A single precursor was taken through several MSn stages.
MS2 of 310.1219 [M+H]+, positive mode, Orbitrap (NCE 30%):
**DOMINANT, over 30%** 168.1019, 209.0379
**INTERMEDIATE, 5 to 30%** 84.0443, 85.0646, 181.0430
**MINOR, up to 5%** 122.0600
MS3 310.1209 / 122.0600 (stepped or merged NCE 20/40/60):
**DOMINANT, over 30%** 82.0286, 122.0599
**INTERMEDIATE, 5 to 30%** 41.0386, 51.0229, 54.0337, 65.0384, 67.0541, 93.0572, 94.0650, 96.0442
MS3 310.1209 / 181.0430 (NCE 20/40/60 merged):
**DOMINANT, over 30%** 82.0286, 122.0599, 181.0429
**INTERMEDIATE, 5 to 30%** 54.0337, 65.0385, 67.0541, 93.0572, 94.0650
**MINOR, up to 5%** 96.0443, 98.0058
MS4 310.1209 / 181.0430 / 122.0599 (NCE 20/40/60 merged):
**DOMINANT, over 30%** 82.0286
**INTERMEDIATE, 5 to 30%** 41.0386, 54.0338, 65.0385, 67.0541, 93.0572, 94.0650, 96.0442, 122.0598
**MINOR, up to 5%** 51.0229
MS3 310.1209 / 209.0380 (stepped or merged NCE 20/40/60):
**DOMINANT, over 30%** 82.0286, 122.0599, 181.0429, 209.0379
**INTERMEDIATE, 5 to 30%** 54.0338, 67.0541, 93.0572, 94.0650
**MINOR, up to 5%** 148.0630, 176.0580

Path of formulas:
C14H20N3O3S+, minus C7H12N2O2S gives C7H8NO+
C14H20N3O3S+, minus C6H11NO2 gives C8H9N2OS+, minus CHNS gives C7H8NO+
C14H20N3O3S+, minus C5H11NO gives C9H9N2O2S+
{"formula": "C14H19N3O3S", "smiles": "Cc1cnc2n(c1=O)C(CC(=O)NCC1CCCO1)CS2"}
